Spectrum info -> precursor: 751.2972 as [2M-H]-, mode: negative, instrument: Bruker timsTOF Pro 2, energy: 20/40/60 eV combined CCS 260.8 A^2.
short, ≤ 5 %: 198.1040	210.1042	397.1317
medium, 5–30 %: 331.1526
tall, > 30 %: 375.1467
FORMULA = C21H20N4O3
SMILES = O=C(O)c1ccc(C(=O)N2CCC(c3nc(-c4ccccc4)n[nH]3)CC2)cc1
NAME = 4-[4-(3-phenyl-1H-1,2,4-triazol-5-yl)piperidine-1-carbonyl]benzoic acid
